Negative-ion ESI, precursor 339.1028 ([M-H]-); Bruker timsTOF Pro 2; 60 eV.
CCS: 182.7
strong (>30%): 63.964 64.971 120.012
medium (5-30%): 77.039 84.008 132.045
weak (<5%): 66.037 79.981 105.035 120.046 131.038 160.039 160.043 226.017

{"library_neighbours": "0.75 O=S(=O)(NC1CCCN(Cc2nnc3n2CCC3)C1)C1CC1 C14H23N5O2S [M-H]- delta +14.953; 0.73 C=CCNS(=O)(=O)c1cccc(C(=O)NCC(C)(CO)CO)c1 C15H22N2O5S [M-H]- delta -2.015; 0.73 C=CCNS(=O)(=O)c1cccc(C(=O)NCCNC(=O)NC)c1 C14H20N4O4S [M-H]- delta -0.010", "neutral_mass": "340.1093", "formula": "C15H20N2O5S", "fragments": "132.045 C8H6NO-, 120.046 C7H6NO-, 120.012 C3H6NO2S-, 105.035 C7H5O-, 84.008 C3H2NO2-, 77.039 C6H5-, 64.971 HO2S-, 63.964 O2S-", "name": "N-[(1,3-dioxan-2-yl)methyl]-3-[(prop-2-en-1-yl)sulfamoyl]benzamide", "smiles": "C=CCNS(=O)(=O)c1cccc(C(=O)NCC2OCCCO2)c1"}
